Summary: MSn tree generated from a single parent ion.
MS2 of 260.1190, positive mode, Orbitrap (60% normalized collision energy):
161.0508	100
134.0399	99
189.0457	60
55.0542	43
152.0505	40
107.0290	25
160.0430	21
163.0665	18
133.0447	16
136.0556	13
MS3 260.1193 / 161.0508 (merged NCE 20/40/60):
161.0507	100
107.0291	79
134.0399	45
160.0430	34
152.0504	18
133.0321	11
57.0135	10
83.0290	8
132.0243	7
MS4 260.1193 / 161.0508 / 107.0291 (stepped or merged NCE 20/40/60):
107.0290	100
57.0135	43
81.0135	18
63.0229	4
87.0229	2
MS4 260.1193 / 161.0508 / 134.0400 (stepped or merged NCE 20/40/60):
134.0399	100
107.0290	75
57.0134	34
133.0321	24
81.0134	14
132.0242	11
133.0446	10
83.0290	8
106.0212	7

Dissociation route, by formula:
C14H15FN3O+, minus C5H9NO gives C9H6FN2+, minus C2H2N2 gives C7H4F+
C14H15FN3O+, minus C5H9NO gives C9H6FN2+, minus CHN gives C8H5FN+
Q: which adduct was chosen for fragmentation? [M+H]+
Give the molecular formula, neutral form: C14H14FN3O
Proposed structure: O=C(NCC1CC1)c1cc(-c2ccn[nH]2)ccc1F
